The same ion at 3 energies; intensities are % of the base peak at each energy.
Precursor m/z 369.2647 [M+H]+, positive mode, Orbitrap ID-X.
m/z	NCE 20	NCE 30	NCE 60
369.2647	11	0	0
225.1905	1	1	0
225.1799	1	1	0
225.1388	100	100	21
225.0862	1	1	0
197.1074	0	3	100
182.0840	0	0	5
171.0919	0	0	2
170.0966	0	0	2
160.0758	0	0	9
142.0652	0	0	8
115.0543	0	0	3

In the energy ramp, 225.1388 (C15H17N2+) starts as the base peak and 197.1074 (C13H13N2+) ends as it.
{"fragments": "225.1388 C15H17N2+, 197.1074 C13H13N2+", "formula": "C22H32N4O", "smiles": "c1ccc2nc(N3CCCCC3)c(CNCC(O)CN3CCCC3)cc2c1"}
